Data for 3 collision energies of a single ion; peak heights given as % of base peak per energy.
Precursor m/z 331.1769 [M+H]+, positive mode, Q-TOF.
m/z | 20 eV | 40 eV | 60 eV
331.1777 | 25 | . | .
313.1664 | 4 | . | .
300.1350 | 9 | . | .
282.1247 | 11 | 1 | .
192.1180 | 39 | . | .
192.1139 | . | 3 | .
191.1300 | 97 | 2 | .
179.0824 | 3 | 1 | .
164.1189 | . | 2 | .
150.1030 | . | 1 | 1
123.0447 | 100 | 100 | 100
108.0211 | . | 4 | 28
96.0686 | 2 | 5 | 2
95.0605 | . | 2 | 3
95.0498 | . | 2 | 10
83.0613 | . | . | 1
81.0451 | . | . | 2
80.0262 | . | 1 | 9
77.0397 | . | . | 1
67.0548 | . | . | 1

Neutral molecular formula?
C17H22N4O3
Connectivity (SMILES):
CCc1occc1C(=O)NC1CCC(=O)N(C)C1c1ccnn1C
